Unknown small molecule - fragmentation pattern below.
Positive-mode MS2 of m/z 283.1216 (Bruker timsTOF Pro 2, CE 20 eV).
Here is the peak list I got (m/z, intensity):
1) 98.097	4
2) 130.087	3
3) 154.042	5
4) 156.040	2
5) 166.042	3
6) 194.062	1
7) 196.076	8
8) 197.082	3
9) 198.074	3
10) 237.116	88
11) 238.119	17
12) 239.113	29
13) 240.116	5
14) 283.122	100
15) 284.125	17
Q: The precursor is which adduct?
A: [M+H]+
Q: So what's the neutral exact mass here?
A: 282.1135
Q: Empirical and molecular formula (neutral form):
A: C14H19ClN2O2
Q: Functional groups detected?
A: carboxylic acid; tertiary amine; aniline nitrogen; benzene ring; piperazine; aryl chloride
Q: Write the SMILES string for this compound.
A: CCC(C(=O)O)N1CCN(c2ccc(Cl)cc2)CC1
